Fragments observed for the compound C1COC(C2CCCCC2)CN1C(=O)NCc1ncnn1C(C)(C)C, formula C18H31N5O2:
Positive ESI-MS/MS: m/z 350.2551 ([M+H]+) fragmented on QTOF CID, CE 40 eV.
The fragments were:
{67.0552, 43 | 70.0296, 35 | 74.0610, 215 | 82.0409, 365 | 83.0864, 52 | 88.0403, 22 | 88.0766, 50 | 99.0674, 28 | 100.0400, 26 | 109.1018, 288 | 114.0557, 86 | 125.0463, 920 | 168.1394, 27 | 170.1547, 1000 | 196.1340, 104}
